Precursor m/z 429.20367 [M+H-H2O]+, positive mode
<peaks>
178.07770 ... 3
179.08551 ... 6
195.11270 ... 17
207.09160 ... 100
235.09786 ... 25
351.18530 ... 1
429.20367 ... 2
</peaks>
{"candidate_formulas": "C24H26N6O3 (+0.7 ppm), C12H29F2N10O4P (-2.1 ppm), C23H36ClFO3S (+2.7 ppm), C14H32F2N8O2S2 (+2.7 ppm); 84 CHNOPSFCl formulas within 5 ppm", "formula": "C24H26N6O3", "fragments": "235.09786 C14H11N4+, 207.09160 C14H11N2+, 195.11270 C10H15N2O2+", "class": "Biphenyls and derivatives", "groups": "carboxylic acid, alcohol, benzene ring, imidazole", "smiles": "c1(C(C)(C)O)nc(CCC)n(Cc2ccc(-c3ccccc3-c3nn[nH]n3)cc2)c1C(=O)O", "name": "Olmesartan", "instrument": "Orbitrap ID-X", "collision_energy": "20% (normalized)"}
